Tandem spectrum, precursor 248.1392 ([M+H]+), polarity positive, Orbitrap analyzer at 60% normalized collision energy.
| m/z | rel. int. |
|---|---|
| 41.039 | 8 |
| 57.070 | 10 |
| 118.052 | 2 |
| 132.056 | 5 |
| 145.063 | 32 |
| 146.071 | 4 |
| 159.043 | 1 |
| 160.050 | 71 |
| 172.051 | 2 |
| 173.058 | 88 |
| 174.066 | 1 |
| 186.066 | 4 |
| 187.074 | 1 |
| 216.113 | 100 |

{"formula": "C13H17N3O2", "smiles": "CCCCc1ccc2nc(NC(=O)OC)[nH]c2c1", "name": "Parbendazole"}
